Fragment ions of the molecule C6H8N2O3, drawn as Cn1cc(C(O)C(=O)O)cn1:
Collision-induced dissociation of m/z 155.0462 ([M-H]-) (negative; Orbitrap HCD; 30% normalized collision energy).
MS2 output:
strong (>30%): 82.0294 [C4H4NO-] 109.0405 [C5H5N2O-] 155.0460 [C6H7N2O3-]
medium (5-30%): 72.9927 [C2HO3-] 81.0454 [C4H5N2-] 65.9981
weak (<5%): 67.0060 50.0032 [C3N-] 110.0245 [C5H4NO2-]
